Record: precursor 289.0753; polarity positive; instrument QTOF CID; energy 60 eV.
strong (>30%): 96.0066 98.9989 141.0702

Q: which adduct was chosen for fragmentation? [M+H-H2O]+
What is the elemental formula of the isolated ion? C15H14ClN2O2+
Formula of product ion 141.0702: C11H9+
Which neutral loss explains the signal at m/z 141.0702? C4H5ClN2O2
Write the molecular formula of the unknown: C15H15ClN2O3
Which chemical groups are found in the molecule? amide, alcohol, benzene ring, pyrrolidine, aryl chloride
Any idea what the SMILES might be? O=C(c1ccon1)N1CCC(O)(Cc2cccc(Cl)c2)C1
